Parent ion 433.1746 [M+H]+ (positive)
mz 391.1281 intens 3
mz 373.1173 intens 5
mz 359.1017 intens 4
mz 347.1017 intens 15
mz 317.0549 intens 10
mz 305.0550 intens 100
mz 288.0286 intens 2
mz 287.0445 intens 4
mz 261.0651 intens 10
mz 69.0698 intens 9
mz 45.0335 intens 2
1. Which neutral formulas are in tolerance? C20H25ClN6O3 (-0.8 ppm), C17H28N4O7S (-1.3 ppm), C25H27ClF2O2 (+1.3 ppm), C13H30ClFN8OS2 (+3.9 ppm); 98 CHNOPSFCl formulas within 5 ppm
2. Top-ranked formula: C20H25ClN6O3
3. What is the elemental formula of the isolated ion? C20H26ClN6O3+
4. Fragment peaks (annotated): 347.1017 C15H16ClN6O2+, 317.0549 C13H10ClN6O2+, 305.0550 C12H10ClN6O2+, 261.0651 C11H10ClN6+, 69.0698 C5H9+
5. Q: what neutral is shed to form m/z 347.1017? C5H10O
6. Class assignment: Organoheterocyclic compounds > Imidazopyrimidines > Purines and purine derivatives
7. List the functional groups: carboxylic acid, alcohol, aniline nitrogen, benzene ring, imidazole, pyrimidine, aryl chloride
8. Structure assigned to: Purvalanol B
9. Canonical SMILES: CC(C)C(CO)Nc1nc(Nc2ccc(C(=O)O)c(Cl)c2)c2ncn(C(C)C)c2n1
10. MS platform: Orbitrap ID-X
11. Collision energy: NCE 45
